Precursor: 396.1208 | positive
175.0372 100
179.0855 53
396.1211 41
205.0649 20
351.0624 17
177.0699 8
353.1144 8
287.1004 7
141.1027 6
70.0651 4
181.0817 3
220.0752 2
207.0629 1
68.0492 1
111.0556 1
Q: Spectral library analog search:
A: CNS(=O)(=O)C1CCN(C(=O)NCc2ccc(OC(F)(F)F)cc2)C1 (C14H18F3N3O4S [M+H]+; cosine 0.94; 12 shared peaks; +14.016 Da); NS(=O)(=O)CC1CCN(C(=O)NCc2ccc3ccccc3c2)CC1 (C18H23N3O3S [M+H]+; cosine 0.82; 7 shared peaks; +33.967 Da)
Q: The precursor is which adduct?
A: [M+H]+
Q: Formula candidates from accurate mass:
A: C15H19Cl2N9 (-1.3 ppm), C15H20F3N3O4S (+2.2 ppm), C14H22FN3O7S (-6.9 ppm), C12H23Cl2N9S (-9.9 ppm); 154 CHNOPSFCl formulas within 10 ppm
Q: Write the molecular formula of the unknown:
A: C15H20F3N3O4S
Q: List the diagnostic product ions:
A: 70.0651 = pyrrolinium (proline/pyrrolidine immonium)
Q: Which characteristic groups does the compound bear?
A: sulfonamide, urea, benzene ring, pyrrolidine, trifluoromethyl
Q: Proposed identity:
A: 3-(ethylsulfamoyl)-N-{[4-(trifluoromethoxy)phenyl]methyl}pyrrolidine-1-carboxamide
Q: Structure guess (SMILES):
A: CCNS(=O)(=O)C1CCN(C(=O)NCc2ccc(OC(F)(F)F)cc2)C1
Q: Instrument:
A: Bruker timsTOF Pro 2
Q: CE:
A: 20 eV
Q: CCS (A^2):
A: 187.6
